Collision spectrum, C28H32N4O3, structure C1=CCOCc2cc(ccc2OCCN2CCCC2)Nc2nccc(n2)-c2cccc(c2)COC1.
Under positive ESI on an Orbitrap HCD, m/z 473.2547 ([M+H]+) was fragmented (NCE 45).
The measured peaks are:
316.1446  22
98.0962  31
97.0884  100
96.0806  83
84.0806  28
82.0649  33
69.0571  25
68.0492  7
